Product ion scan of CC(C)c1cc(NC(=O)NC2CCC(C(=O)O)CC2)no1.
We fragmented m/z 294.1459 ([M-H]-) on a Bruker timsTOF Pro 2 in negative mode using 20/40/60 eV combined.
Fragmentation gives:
strong (>30%): 142.0876 [C7H12NO2-]
medium (5-30%): 168.0672 [C8H10NO3-] 294.1467 [C14H20N3O4-]
weak (<5%): 124.0774 [C7H10NO-]
